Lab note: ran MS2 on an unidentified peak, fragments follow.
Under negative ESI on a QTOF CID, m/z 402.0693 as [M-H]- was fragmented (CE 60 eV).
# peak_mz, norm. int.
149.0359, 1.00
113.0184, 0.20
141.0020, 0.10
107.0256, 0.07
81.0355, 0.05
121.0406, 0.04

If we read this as [M-H]-, the neutral should be 402.0693 + 1.0073 = 403.0766 Da.
How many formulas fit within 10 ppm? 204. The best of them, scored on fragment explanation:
C12H9F4N9O3 +0.3 ppm, 100%
C16H13N5O8 +0.4 ppm, 100%
C22H11F2N3O3 -0.7 ppm, 100%
C19H18ClN3O3S +2.1 ppm, 100%
Fragment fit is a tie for C19H18ClN3O3S and C16H13N5O8. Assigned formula C19H18ClN3O3S (+2.1 ppm, RDBE 12).
Interpretation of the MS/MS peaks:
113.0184 C4H5N2S-, loss of C15H12ClNO3
81.0355 C5H5O-, loss of C14H12ClN3O2S
Taken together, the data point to Cc1occc1C(=O)Nc1nc(CC(=O)NC(C)c2ccc(Cl)cc2)cs1 (C19H18ClN3O3S).
